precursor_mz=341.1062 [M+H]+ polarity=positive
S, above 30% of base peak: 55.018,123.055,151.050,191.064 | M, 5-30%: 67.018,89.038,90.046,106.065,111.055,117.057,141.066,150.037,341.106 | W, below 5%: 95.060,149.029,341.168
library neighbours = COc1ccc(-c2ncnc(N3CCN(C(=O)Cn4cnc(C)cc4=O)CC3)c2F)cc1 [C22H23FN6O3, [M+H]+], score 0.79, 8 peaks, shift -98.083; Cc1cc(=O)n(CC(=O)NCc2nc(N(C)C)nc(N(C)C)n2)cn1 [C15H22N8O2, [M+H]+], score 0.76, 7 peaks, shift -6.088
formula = C17H16N4O2S
fragments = 191.064 C10H11N2S+; 151.050 C7H7N2O2+; 123.055 C6H7N2O+
smiles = Cc1cc(=O)n(CC(=O)Nc2ccccc2-c2csc(C)n2)cn1
instrument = Orbitrap ID-X, MSn scans merged into one pseudo-MS2
collision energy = merged NCE 15/20/40/60
